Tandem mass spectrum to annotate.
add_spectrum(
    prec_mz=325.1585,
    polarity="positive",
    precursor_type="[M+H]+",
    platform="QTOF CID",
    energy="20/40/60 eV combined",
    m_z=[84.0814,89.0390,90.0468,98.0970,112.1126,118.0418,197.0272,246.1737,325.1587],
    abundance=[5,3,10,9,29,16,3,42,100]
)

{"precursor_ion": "C16H25N2O3S+", "fragments": "246.1737 C15H22N2O+, 118.0418 C8H6O+, 112.1126 C7H14N+, 98.0970 C6H12N+, 90.0468 C7H6+, 84.0814 C5H10N+", "formula": "C16H24N2O3S", "groups": "amide; tertiary amine; benzene ring; pyrrolidine", "smiles": "N(CC1CCCN1CC)C(=O)c1ccc(CS(C)(=O)=O)cc1"}
